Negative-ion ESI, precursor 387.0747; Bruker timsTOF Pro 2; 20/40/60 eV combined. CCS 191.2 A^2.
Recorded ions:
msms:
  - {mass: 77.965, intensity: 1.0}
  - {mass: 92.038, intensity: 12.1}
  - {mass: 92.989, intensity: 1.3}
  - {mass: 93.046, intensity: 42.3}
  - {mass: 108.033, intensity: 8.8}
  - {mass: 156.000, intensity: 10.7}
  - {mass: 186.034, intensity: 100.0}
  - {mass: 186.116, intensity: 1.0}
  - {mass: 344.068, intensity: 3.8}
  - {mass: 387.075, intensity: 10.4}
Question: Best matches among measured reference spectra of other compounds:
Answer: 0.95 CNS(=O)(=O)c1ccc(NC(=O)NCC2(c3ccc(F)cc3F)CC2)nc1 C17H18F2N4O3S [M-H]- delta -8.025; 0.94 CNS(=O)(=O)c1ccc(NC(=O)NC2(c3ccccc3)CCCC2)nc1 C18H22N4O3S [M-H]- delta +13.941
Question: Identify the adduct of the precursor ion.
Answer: [M-H]-
Question: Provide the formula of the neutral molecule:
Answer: C15H15F3N4O3S
Question: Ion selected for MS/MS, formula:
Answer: C15H14F3N4O3S-
Question: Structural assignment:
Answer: CNS(=O)(=O)c1ccc(NC(=O)NCc2cccc(C(F)(F)F)c2)nc1
